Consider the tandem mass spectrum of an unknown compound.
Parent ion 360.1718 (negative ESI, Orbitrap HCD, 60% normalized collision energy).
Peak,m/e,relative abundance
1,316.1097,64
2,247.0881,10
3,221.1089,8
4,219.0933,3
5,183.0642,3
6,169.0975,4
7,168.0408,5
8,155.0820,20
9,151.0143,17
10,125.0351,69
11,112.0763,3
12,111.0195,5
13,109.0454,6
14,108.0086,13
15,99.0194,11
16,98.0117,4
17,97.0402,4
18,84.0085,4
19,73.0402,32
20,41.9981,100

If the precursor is [M-H]-, then M = 360.1718 + 1.0073 = 361.1791 Da.
5 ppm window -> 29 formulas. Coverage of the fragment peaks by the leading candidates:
C22H23N3O2 +0.1 ppm, 70%
C13H25FN7O2P -0.2 ppm, 74%
C12H21F2N9O2 +1.2 ppm, 77%
C14H27N5O4S +1.9 ppm, 76%
C19H24FN3O3 -3.0 ppm, 100%
The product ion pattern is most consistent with C19H24FN3O3 (mass error -3.0 ppm, RDBE 9).
Major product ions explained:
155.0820 C7H11N2O2-, loss of C12H12FNO
151.0143 C6H3N2O3-, loss of C13H20FN
125.0351 C5H5N2O2-, loss of C14H18FNO
108.0086 C5H2NO2-, loss of C14H21FN2O
99.0194 C3H3N2O2-, loss of C16H20FNO
73.0402 C2H5N2O-, loss of C17H18FNO2
41.9981 CNO-, loss of C18H23FN2O2; cyanate
Structural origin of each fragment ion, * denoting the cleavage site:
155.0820 *N1C(=O)NC(CC)(CC)C1=O
Compound: CCC1(CC)NC(=O)N(CC(=O)NC2CCCc3ccc(F)cc32)C1=O; Formula: C19H24FN3O3
The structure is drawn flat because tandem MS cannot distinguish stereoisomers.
